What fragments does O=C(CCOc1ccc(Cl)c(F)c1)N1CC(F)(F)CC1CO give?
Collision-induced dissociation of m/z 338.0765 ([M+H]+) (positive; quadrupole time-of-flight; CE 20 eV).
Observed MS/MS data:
strong (>30%): 138.073 [C5H10F2NO+] 338.077 [C14H16ClF3NO3+]
medium (5-30%): 201.012 [C9H7ClFO2+] 120.063 [C5H8F2N+] 192.084 [C8H12F2NO2+] 320.067 [C14H14ClF3NO2+] 159.002
